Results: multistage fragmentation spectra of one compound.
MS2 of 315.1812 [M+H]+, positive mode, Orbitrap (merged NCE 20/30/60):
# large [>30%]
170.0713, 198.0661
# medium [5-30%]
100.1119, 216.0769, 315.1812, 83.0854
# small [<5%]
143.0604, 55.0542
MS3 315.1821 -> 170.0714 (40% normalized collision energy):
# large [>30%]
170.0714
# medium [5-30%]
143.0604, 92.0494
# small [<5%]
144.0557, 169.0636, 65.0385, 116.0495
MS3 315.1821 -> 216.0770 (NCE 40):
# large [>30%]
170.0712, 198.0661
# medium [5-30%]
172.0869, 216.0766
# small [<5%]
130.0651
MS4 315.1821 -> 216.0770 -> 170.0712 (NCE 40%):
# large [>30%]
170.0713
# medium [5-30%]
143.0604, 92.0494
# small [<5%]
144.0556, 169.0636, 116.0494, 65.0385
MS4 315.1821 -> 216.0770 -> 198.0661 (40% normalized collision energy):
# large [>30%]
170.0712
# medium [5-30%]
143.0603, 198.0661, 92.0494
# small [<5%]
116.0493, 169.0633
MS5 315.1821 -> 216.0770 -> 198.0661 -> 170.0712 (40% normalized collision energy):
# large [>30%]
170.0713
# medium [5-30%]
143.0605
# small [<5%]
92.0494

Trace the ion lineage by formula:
C17H23N4O2+ -(C7H15NO2)-> C10H8N3+
Q: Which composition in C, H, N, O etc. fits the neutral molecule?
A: C17H22N4O2
Q: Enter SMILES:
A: CCC(C)C(CO)NC(=O)c1cccc(Nc2ncccn2)c1
